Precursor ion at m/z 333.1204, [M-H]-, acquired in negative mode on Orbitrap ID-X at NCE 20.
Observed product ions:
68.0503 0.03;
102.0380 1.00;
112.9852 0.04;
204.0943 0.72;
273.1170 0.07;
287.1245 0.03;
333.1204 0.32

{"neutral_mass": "334.1264", "formula": "C16H19FN4OS", "smiles": "C1CSCCN1C(=O)Nc1ccc(-n2nc(C)cc2C)c(F)c1"}
